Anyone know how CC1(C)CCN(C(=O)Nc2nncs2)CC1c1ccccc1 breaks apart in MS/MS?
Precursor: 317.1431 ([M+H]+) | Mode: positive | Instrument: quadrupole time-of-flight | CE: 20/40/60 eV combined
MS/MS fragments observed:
216.1388	999	C14H18NO+
91.0549	526	C7H7+
317.1429	369	C16H21N4OS+
190.1595	129	C13H20N+
105.0705	94	C8H9+
127.9920	87	C3H2N3OS+
98.0971	64	C6H12N+
198.1276	64	C14H16N+
